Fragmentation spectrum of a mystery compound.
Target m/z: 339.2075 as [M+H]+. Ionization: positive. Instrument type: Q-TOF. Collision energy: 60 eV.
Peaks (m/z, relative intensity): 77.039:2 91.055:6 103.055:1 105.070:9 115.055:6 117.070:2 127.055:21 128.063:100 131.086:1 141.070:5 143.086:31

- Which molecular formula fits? C21H26N2O2
- Resolved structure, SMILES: CC(C)Cc1ccccc1C(=O)NCC(=O)NCCc1ccccc1
